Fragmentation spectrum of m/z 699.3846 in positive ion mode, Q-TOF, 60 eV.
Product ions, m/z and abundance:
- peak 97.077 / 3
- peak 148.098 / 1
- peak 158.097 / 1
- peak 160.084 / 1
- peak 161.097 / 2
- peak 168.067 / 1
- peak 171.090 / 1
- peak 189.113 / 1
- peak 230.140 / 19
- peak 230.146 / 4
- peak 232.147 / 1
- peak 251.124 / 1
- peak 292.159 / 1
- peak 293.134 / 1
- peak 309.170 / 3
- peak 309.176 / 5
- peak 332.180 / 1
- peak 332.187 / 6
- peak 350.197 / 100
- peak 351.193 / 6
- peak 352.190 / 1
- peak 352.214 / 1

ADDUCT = [2M+H]+
NEUTRAL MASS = 349.1903
PRECURSOR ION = C40H47N10O2+
FRAGMENTS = 350.197 C20H24N5O+; 332.187 C20H22N5+; 230.140 C12H16N5+
FORMULA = C20H23N5O
RDBE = 12
GROUPS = aniline nitrogen, benzene ring, morpholine, pyrazole
SMILES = Cc1cc(C)n(-c2ccc(N3CC(C)OC(c4ccccc4)C3)nn2)n1
NAME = 4-[6-(3,5-dimethyl-1H-pyrazol-1-yl)pyridazin-3-yl]-2-methyl-6-phenylmorpholine
